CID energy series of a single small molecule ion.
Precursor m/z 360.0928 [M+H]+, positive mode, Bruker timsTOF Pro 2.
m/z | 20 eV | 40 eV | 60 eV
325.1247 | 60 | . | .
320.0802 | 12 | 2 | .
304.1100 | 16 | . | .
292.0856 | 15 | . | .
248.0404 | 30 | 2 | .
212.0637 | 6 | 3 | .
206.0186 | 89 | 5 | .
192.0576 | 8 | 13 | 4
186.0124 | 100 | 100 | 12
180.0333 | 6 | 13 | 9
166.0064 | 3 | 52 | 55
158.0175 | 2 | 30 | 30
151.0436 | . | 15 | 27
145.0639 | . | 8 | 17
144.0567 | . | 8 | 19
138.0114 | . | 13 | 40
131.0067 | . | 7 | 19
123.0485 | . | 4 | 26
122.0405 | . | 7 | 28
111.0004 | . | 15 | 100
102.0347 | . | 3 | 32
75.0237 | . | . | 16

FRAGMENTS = 325.1247 C15H17F2N3O3+, 320.0802 C15H15ClN3O3+, 304.1100 C15H15FN3O3+, 248.0404 C9H9ClF2N3O+, 206.0186 C8H7ClF2NO+
FORMULA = C15H16ClF2N3O3
SMILES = FC(F)Oc1cc(Cl)ccc1NCc1noc(C2CCOCC2)n1
NAME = 4-chloro-2-(difluoromethoxy)-N-{[5-(oxan-4-yl)-1,2,4-oxadiazol-3-yl]methyl}aniline
